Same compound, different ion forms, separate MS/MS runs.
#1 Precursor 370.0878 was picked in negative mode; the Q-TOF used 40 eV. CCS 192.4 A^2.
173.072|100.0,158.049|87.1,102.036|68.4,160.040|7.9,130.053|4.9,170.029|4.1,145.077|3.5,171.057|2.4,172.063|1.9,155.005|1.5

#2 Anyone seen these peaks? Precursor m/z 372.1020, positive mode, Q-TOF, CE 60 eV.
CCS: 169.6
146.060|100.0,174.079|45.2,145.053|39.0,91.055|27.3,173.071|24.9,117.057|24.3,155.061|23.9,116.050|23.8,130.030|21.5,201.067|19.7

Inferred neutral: 371.0951 from 370.0878 as [M-H]-; 371.0947 from 372.1020 as [M+H]+
Formula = C18H17N3O4S
Fragments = from the [M+H]+ precursor, 174.079 C10H10N2O+, 173.071 C10H9N2O+, 155.061 C10H7N2+, 117.057 C8H7N+, 116.050 C8H6N+
Smiles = Cn1nc(CC(=O)Nc2ccc(S(C)(=O)=O)cc2)c2ccccc2c1=O
